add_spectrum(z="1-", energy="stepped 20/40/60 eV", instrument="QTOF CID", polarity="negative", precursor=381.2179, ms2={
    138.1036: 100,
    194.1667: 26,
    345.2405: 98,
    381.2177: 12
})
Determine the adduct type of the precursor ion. [M+Cl]-
Candidate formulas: C20H33F3O (+0.4 ppm), C18H30N6O (+1.1 ppm), C17H35ClN4O (-4.2 ppm); 15 CHNOPSFCl formulas within 10 ppm
Molecular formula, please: C18H30N6O
Which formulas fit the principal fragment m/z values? 345.2405 C18H29N6O-; 194.1667 C11H20N3-; 138.1036 C7H12N3-
Functional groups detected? urea, imidazole, pyrazole
Structure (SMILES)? CC(C)(C)c1cc(NC(=O)NCCCn2ccnc2)n(C(C)(C)C)n1
